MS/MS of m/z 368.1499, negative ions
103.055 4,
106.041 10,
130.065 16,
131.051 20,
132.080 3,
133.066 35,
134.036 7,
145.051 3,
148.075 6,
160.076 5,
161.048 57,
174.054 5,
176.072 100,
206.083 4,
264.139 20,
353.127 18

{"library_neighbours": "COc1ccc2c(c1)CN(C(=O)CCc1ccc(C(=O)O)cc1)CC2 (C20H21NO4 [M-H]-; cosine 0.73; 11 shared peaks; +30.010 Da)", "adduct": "[M-H]-", "neutral_mass": "369.1576", "candidate_formulas": "C13H27N3O7S (+0.6 ppm), C21H23NO5 (-1.2 ppm), C14H23N7O3S (-3.1 ppm), C14H29ClN3O4P (-3.4 ppm), C11H22ClF2N9O (-8.7 ppm); 68 CHNOPSFCl formulas within 10 ppm", "formula": "C21H23NO5", "rdbe": "11", "smiles": "COc1cc2c(cc1OC)CN(C(=O)CCc1ccc(C(=O)O)cc1)CC2", "instrument": "Bruker timsTOF Pro 2", "collision_energy": "40 eV", "ccs": "181.4"}
